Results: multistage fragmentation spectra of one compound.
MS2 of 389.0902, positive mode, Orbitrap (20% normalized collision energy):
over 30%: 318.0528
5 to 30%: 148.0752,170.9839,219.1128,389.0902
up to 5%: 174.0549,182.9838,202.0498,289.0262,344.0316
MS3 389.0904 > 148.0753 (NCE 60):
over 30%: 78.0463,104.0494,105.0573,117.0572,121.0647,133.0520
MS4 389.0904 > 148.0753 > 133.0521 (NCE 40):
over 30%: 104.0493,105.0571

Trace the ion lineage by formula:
C19H18ClN2O5+ -(C10H8ClNO4)-> C9H10NO+ -(CH3)-> C8H7NO+
Question: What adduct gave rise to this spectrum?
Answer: [M+H]+
Question: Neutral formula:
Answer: C19H17ClN2O5
Question: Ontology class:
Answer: Phenols / Benzenediols
Question: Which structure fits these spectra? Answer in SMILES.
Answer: CCNC(=O)c1noc(-c2cc(Cl)c(O)cc2O)c1-c1ccc(OC)cc1
